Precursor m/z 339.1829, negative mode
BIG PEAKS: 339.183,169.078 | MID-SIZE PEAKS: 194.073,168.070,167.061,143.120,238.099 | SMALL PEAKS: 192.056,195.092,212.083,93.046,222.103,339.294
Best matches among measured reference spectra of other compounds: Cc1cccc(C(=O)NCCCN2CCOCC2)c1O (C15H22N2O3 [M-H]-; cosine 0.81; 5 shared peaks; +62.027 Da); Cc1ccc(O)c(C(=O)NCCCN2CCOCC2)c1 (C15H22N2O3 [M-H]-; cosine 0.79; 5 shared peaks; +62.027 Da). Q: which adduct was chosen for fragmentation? [M-H]-. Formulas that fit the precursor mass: C19H24N4O2 (+0.7 ppm), C15H29FO7 (+1.3 ppm), C11H28N6O4S (+2.7 ppm), C11H25FN6O5 (+9.2 ppm); 37 CHNOPSFCl formulas within 10 ppm. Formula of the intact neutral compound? C19H24N4O2. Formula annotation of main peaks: 194.073 C12H8N3-, 169.078 C11H9N2-, 168.070 C11H8N2-, 167.061 C11H7N2-, 143.120 C7H15N2O-. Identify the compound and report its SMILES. CCC(C)NC(=O)C(C)NC(=O)c1ccc(Nc2ccncc2)cc1. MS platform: Bruker timsTOF Pro 2. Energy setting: stepped 20/40/60 eV. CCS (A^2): 194.4.
